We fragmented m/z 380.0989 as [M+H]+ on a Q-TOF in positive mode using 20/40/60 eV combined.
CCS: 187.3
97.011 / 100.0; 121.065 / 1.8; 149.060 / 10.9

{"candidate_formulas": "C18H21NO4S2 (+1.1 ppm), C12H24Cl2FN3O3S (+4.4 ppm), C11H18N5O8P (+6.1 ppm); 138 CHNOPSFCl formulas within 10 ppm", "formula": "C18H21NO4S2", "fragments": "149.060 C9H9O2+; 97.011 C5H5S+", "smiles": "CCOc1cccc(C(=O)N(Cc2cccs2)C2CCS(=O)(=O)C2)c1"}
